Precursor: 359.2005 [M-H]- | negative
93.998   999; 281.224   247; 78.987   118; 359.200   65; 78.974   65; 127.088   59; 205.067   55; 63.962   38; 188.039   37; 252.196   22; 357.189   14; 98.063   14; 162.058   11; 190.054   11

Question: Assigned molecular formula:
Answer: C17H32N2O4S
Question: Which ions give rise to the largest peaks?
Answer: 281.224 C16H29N2O2-, 127.088 C6H11N2O-, 93.998 CH4NO2S-, 78.987 CH3O2S-, 78.974 HNO2S-
Question: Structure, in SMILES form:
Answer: CC1CC(C)(C)CC(CO)(NC(=O)C2CCN(S(C)(=O)=O)CC2)C1
Question: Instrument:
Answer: Bruker timsTOF Pro 2
Question: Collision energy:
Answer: 40 eV
Question: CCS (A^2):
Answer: 185.7
